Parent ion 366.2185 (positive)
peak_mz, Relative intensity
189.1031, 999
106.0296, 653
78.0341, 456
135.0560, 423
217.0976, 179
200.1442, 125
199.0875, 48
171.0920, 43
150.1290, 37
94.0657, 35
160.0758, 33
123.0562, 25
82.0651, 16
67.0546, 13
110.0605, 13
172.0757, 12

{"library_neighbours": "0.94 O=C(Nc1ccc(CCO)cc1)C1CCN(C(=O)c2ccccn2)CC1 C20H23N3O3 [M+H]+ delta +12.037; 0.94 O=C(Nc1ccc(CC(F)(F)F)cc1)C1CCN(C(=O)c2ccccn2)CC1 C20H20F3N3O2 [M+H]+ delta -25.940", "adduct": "[M+H]+", "formula": "C22H27N3O2", "smiles": "CC(C)(C)c1ccc(NC(=O)C2CCN(C(=O)c3ccccn3)CC2)cc1", "instrument": "Bruker timsTOF Pro 2", "collision_energy": "40 eV", "ccs": "195.7"}
